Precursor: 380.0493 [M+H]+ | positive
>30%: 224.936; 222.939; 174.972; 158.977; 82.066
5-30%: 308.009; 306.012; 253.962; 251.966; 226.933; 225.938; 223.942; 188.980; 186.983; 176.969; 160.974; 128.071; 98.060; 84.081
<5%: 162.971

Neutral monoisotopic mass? 379.0412. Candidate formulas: C11H11F6N3O3S (-1.3 ppm), C15H19Cl2NO4S (+2.2 ppm), C13H10ClN7O5 (-3.1 ppm); 170 CHNOPSFCl formulas within 10 ppm. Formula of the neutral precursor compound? C15H19Cl2NO4S. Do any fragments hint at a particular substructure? 84.081 = tetrahydropyridinium (piperidine type). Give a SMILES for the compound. C1(C(=O)OCC)CCN(S(=O)(=O)c2cc(C)c(Cl)cc2Cl)CC1. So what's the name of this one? ethyl 1-(2,4-dichloro-5-methylbenzenesulfonyl)piperidine-4-carboxylate. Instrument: Bruker timsTOF Pro 2. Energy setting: 40 eV. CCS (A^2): 180.5.
